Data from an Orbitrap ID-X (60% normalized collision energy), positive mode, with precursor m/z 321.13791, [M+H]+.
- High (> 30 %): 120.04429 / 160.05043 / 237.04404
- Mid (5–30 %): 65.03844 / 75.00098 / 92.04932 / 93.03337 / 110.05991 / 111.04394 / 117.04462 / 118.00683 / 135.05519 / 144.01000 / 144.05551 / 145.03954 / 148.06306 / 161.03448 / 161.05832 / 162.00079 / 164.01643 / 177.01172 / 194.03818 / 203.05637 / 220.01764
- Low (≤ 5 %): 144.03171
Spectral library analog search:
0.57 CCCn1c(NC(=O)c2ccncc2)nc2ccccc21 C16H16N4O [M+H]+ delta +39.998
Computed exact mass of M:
320.1307
Possible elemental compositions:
C15H20N4O2S (-0.2 ppm), C16H26Cl2O2 (-1.1 ppm), C10H23F3N4S2 (-3.1 ppm), C9H23Cl2FN6O (+3.7 ppm), C17H21ClN2O2 (+4.6 ppm); 23 CHNOPSFCl formulas within 5 ppm
Elemental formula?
C15H20N4O2S
What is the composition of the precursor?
C15H21N4O2S+
Translate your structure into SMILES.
c1cccc(Nc2nc(=O)[nH]nc2SCCC)c1OC(C)C
